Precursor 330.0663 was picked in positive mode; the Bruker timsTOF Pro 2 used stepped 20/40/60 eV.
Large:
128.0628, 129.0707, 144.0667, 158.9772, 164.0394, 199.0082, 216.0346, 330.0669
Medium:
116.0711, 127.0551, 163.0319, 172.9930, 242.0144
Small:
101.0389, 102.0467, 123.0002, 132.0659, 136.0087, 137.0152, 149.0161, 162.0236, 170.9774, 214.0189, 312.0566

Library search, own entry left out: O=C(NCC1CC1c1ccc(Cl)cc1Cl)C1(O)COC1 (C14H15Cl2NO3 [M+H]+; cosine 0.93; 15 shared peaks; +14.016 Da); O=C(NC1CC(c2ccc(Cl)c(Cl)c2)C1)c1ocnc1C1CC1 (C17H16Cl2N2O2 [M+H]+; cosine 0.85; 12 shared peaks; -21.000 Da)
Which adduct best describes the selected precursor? [M+H]+
Proposed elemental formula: C15H17Cl2NO3
Which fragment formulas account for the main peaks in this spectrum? 216.0346 C10H12Cl2N+, 199.0082 C10H9Cl2+, 164.0394 C10H9Cl+, 163.0319 C10H8Cl+, 158.9772 C7H5Cl2+, 144.0667 C6H10NO3+, 129.0707 C10H9+, 128.0628 C10H8+
If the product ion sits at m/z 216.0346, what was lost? C5H6O3
Name: rac-N-{[(1R,2R)-2-(2,4-dichlorophenyl)cyclopropyl]methyl}-3-hydroxyoxolane-3-carboxamide
Suggested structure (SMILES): O=C(NCC1CC1c1ccc(Cl)cc1Cl)C1(O)CCOC1
